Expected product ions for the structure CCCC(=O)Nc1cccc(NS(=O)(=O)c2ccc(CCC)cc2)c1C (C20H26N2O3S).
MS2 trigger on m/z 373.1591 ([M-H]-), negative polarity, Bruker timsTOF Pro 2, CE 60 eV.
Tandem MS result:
strong (>30%): 183.048 147.056 119.086
medium (5-30%): 175.087 173.108 157.077 154.009 146.049 135.081 121.077 106.042 90.047 63.962
weak (<5%): 189.103 155.016 103.055
CCS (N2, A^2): 195.7
